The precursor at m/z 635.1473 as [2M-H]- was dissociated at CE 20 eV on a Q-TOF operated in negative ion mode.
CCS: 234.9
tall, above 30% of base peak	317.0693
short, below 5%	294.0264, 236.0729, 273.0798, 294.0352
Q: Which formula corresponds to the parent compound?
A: C16H15ClN2O3
Q: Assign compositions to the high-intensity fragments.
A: 317.0693 C16H14ClN2O3-
Q: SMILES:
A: O=C(O)C1CCCN(C(=O)c2cc(Cl)cc3cccnc23)C1
Q: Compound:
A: 1-(6-chloroquinoline-8-carbonyl)piperidine-3-carboxylic acid
